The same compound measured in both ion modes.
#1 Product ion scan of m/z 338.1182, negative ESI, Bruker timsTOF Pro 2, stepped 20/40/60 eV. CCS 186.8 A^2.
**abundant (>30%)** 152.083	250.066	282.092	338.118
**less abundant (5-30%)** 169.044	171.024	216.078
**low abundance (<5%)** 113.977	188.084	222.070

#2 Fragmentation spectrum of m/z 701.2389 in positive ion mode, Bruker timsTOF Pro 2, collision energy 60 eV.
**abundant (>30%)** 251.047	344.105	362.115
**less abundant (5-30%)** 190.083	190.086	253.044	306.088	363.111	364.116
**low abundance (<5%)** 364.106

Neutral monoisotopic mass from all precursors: 339.1255 from 338.1182 as [M-H]-; 339.1248 from 701.2389 as [2M+Na]+.
Anyone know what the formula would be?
C15H21N3O4S
Formula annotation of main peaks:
from the [2M+Na]+ precursor, 362.115 C15H21N3NaO4S+; 306.088 C12H17N3NaO3S+
Putative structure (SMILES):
N(C(=O)C1CCCCN1C(=O)CC)c1nc(CC(=O)OC)cs1
